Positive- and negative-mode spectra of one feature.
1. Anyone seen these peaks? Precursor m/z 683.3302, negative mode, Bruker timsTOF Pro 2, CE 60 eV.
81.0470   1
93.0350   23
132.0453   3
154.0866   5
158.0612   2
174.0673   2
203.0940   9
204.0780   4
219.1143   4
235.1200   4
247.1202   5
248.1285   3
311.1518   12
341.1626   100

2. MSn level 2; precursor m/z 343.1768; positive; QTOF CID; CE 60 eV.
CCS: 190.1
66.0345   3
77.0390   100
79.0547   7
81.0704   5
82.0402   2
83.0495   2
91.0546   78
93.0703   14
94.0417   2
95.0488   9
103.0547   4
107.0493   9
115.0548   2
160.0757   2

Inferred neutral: 342.1687 from 683.3302 as [2M-H]-, 342.1695 from 343.1768 as [M+H]+
Question: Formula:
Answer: C18H22N4O3
Question: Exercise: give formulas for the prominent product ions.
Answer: from the [2M-H]- precursor, 341.1626 C18H21N4O3-, 311.1518 C17H19N4O2-, 247.1202 C12H15N4O2-, 203.0940 C10H11N4O-, 93.0350 C6H5O-
Question: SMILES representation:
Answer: O=C(NCc1nc(COc2ccccc2)n[nH]1)C1CC12CCOCC2
